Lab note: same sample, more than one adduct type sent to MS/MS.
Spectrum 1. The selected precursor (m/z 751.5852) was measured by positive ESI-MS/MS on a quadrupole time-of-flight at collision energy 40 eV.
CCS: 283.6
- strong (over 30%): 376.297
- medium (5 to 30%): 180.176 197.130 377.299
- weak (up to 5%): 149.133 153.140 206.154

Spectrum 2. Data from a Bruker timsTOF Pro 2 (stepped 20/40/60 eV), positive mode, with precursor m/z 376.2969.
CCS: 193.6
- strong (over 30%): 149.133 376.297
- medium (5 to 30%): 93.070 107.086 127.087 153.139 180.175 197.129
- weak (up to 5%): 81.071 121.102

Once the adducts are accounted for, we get 375.2890 from 751.5852 as [2M+H]+; 375.2896 from 376.2969 as [M+H]+.
- State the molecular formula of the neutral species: C22H37N3O2
- Major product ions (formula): from the [2M+H]+ precursor, 376.297 C22H38N3O2+, 197.130 C10H17N2O2+, 180.176 C12H22N+, 153.140 C9H17N2+, 149.133 C11H17+
- Which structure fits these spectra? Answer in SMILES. CC(C)C(=O)N1CCC(NC(=O)N(C)CC23CC4CC(CC(C4)C2)C3)CC1
- What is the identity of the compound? 1-[(adamantan-1-yl)methyl]-1-methyl-3-[1-(2-methylpropanoyl)piperidin-4-yl]urea
